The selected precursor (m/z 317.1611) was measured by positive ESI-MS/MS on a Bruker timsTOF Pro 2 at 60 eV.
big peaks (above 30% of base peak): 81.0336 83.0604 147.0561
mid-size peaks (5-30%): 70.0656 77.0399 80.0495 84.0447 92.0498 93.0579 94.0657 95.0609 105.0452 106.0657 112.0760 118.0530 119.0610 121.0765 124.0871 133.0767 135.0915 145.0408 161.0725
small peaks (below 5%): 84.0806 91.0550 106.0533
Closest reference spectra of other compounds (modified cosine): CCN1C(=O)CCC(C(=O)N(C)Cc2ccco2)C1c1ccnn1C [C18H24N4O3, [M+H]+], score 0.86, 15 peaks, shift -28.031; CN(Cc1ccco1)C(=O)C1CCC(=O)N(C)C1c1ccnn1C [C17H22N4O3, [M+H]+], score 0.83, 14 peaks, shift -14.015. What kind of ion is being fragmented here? [M+H]+. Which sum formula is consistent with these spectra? C16H20N4O3. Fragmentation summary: 147.0561 C8H7N2O+, 121.0765 C7H9N2+, 112.0760 C6H10NO+, 83.0604 C4H7N2+, 81.0336 C5H5O+. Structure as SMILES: c1ccc(CNC(=O)C2CCC(=O)N(C)C2c2ccnn2C)o1.
